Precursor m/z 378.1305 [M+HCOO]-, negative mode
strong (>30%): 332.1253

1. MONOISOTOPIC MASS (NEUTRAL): 333.1325
2. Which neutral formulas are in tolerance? C16H19N3O5 (-0.5 ppm), C13H23ClF3NO3 (+1.3 ppm), C15H25FNO2PS (-1.4 ppm), C10H25Cl2N5O3 (-3.4 ppm); 24 CHNOPSFCl formulas within 5 ppm
3. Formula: C16H19N3O5
4. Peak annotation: 332.1253 C16H18N3O5-
5. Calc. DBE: 9
6. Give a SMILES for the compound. C12CCC(CC1C(=O)NC1C3CN(C(=O)c4coc(=O)[nH]4)CC31)O2
7. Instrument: Orbitrap ID-X
8. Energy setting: NCE 20
